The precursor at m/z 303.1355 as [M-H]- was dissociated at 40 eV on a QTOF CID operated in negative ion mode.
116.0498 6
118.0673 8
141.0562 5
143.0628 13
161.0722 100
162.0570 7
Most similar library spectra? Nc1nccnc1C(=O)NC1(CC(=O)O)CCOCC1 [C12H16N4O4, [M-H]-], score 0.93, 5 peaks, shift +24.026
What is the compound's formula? C16H20N2O4
Key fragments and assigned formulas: 161.0722 C9H9N2O-; 143.0628 C9H7N2-; 118.0673 C8H8N-
What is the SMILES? O=C(O)CC1(NC(=O)C2CC2c2cccnc2)CCCOC1
